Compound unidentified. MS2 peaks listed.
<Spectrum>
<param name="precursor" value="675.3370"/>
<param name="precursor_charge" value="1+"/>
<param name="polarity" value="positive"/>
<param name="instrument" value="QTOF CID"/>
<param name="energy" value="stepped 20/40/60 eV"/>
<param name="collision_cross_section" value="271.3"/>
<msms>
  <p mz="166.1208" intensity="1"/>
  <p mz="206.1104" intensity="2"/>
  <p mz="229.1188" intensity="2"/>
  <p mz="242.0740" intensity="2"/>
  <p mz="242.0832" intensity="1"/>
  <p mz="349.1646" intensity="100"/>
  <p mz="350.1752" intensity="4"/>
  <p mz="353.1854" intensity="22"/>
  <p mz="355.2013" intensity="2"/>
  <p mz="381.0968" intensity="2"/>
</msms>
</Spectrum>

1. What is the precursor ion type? [2M+Na]+
2. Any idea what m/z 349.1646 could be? C18H22N4NaO2+
3. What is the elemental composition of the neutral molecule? C18H22N4O2
4. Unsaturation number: 10
5. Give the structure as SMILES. O=C(NC1CCC(=O)N(C)C1)c1cc(C)n(-c2ccc(C)cc2)n1
6. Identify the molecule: 5-methyl-N-(1-methyl-6-oxopiperidin-3-yl)-1-(4-methylphenyl)-1H-pyrazole-3-carboxamide
